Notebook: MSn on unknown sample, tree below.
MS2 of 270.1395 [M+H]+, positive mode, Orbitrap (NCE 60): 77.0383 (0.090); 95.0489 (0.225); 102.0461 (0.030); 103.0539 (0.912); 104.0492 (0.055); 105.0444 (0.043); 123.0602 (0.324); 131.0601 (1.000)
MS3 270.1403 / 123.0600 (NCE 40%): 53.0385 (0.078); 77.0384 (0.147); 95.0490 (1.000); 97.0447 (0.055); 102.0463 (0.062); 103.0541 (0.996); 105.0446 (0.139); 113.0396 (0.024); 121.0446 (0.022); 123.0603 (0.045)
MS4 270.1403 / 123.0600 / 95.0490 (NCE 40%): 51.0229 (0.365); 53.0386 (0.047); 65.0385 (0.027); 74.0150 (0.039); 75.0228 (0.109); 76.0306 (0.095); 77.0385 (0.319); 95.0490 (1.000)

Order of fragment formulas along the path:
C16H17FN3+, minus C8H9N3 gives C8H8F+
Formula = C16H16FN3
Smiles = CC(NCc1ccc2cn[nH]c2c1)c1ccccc1F
